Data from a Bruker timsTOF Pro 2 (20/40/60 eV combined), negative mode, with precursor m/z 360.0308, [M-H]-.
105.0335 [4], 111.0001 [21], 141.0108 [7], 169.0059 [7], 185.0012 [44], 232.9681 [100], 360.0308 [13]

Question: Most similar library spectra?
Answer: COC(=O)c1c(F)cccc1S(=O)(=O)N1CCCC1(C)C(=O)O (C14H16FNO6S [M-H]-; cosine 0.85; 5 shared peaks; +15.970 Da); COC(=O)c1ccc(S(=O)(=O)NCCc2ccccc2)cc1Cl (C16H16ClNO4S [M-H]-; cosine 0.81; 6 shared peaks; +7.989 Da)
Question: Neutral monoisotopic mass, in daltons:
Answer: 361.0387
Question: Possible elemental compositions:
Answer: C14H16ClNO6S (-1.7 ppm), C12H10ClF2N5O4 (-2.4 ppm), C11H15F3NO5PS (+5.6 ppm), C10H12ClN7O4S (+5.7 ppm), C9H17Cl2F4N3OS (-6.9 ppm); 136 CHNOPSFCl formulas within 10 ppm
Question: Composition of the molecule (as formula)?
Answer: C14H16ClNO6S
Question: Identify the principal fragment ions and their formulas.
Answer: 232.9681 C8H6ClO4S-; 169.0059 C8H6ClO2-; 141.0108 C7H6ClO-; 111.0001 C6H4Cl-; 105.0335 C7H5O-
Question: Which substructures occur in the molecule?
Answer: carboxylic acid, ester, methoxy, sulfonamide, benzene ring, pyrrolidine, aryl chloride
Question: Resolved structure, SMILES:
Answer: COC(=O)c1ccc(S(=O)(=O)N2CCCC2(C)C(=O)O)cc1Cl
